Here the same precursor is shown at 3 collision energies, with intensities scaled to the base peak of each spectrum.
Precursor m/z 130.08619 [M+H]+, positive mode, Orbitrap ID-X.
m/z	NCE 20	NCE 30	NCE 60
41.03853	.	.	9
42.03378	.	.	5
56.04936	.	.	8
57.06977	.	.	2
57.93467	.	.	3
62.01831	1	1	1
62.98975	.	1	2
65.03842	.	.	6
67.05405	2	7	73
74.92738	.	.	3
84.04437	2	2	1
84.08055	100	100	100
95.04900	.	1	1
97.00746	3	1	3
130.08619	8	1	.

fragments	84.08055 C5H10N+; 67.05405 C5H7+
formula	C6H11NO2
name	cycloleucine
smiles	C1CCC(N)(C(=O)O)C1
